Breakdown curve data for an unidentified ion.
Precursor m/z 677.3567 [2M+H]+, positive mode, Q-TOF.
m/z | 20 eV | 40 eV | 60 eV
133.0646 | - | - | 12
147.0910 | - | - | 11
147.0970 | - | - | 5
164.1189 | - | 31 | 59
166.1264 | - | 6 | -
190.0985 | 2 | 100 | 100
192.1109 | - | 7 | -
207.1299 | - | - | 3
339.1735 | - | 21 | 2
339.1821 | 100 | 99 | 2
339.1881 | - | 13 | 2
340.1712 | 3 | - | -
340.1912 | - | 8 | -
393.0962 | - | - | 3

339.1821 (C19H23N4O2+) rules the low-energy spectrum, and 190.0985 (C10H12N3O+) rules the high-energy one.
{"formula": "C19H22N4O2", "smiles": "O=C(NC1CCN(c2ccccn2)C1)NC1c2ccccc2CC1O"}
